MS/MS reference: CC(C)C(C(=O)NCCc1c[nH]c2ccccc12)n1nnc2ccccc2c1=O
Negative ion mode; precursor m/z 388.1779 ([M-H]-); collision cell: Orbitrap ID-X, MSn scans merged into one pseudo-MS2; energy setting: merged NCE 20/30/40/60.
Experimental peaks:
dominant (30-100%):
232.0756	157.0763	141.0662	41.9982
intermediate (5-30%):
360.1698	317.1149	218.0600	217.0971	216.0809	185.0706	133.0398	132.0321	131.0367	130.0656	128.0499	115.0867	98.0117	92.0501
minor (0-5%):
202.0858	192.0804
